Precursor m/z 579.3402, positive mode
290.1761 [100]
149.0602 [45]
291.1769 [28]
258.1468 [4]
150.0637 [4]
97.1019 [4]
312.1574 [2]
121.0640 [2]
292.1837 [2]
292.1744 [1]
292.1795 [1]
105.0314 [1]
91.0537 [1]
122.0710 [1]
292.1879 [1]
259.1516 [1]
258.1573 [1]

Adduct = [2M+H]+
Neutral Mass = 289.1678
Formula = C17H23NO3
Fragments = 290.1761 C17H24NO3+, 258.1468 C16H20NO2+, 149.0602 C9H9O2+
Smiles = COC(=O)c1ccc(CNC(=O)CC2CCCCC2)cc1
Instrument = Bruker timsTOF Pro 2
Collision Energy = stepped 20/40/60 eV
Ccs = 245.6
